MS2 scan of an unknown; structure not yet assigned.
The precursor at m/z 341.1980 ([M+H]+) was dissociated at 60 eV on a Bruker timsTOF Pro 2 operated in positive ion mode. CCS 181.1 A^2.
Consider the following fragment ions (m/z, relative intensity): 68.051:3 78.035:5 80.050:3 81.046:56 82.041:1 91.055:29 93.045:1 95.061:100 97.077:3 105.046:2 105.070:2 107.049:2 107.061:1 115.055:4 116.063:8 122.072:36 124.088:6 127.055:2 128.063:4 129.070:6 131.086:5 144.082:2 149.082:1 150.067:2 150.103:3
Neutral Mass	340.1899
Precursor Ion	C19H25N4O2+
Diagnostic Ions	91.055 = benzyl/tropylium
Formula	C19H24N4O2
Smiles	CNc1nc(C)cc(C(=O)N2CCOC(CCc3ccccc3)C2)n1
Name	N,4-dimethyl-6-[2-(2-phenylethyl)morpholine-4-carbonyl]pyrimidin-2-amine
